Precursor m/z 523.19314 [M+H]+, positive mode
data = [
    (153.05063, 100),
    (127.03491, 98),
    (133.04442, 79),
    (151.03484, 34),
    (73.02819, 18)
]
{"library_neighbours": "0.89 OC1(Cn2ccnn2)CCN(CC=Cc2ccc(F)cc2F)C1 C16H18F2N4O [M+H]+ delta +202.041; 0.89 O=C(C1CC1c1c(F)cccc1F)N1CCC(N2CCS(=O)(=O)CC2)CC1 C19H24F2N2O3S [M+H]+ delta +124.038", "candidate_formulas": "C23H28F2N6O4S (-0.4 ppm), C14H28F6N6O8 (-2.7 ppm), C22H27FN6O8 (-3.0 ppm), C25H30Cl2F2N6 (-3.5 ppm), C14H27F4N10O5P (+3.6 ppm); 217 CHNOPSFCl formulas within 5 ppm", "formula": "C23H28F2N6O4S", "rdbe": "12", "name": "Ticagrelor", "smiles": "CCCSc1nc(NC2CC2c2ccc(F)c(F)c2)c2nnn(C3CC(OCCO)C(O)C3O)c2n1", "instrument": "Orbitrap ID-X", "collision_energy": "NCE 60"}
